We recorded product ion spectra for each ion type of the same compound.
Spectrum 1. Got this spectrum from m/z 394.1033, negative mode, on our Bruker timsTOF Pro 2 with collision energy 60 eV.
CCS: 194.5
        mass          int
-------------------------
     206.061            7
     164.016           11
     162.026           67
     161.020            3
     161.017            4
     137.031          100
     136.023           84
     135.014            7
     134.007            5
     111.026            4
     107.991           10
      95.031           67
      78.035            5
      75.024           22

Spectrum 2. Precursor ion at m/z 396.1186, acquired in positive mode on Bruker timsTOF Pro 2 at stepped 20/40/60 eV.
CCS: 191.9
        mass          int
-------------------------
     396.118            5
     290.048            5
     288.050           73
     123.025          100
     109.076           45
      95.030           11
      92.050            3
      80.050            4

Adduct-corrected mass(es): 395.1106 from 394.1033 as [M-H]-, 395.1113 from 396.1186 as [M+H]+.
Elemental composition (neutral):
C21H18FN3O2S
MS2 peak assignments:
from the [M-H]- precursor, 162.026 C8H6N2S-, 137.031 C7H7NS-, 136.023 C7H6NS-, 95.031 C6H4F-, 75.024 C6H3-
Molecular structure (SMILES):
C(=O)(Nc1sc2c(c1C(=O)NCc1cccnc1)CCC2)c1ccccc1F
